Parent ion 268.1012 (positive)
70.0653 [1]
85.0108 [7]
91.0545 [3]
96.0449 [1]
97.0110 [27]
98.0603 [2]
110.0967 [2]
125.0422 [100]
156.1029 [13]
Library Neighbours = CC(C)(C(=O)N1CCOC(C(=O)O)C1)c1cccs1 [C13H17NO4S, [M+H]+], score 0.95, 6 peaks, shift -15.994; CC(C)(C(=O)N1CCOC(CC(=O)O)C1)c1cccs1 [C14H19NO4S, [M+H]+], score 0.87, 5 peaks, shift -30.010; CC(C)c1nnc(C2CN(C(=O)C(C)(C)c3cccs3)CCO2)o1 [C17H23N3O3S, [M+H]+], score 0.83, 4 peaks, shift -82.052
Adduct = [M+H]+
Candidate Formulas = C13H17NO3S (+3.8 ppm), C10H16ClF2N3O (-4.0 ppm), C5H13F4N5O3 (-5.7 ppm); 18 CHNOPSFCl formulas within 10 ppm
Formula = C13H17NO3S
Smiles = CC(C)(C(=O)N1CCC(C(=O)O)C1)c1cccs1
Instrument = Bruker timsTOF Pro 2
Collision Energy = 40 eV
Ccs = 156.2
